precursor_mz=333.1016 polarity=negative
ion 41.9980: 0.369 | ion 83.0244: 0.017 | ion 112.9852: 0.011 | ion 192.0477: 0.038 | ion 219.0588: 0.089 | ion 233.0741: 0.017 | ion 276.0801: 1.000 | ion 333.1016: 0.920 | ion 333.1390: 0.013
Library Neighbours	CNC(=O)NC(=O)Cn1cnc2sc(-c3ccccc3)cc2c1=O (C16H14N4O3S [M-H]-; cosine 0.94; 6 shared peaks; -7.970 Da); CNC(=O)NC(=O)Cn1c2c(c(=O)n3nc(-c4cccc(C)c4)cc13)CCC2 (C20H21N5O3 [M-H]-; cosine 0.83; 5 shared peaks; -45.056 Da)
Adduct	[M-H]-
Neutral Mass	334.1100
Formula	C15H18N4O3S
Smiles	C1CCCc2sc3ncn(CC(=O)NC(=O)NC)c(=O)c3c2C1
Instrument	Orbitrap ID-X
Collision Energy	20% (normalized)
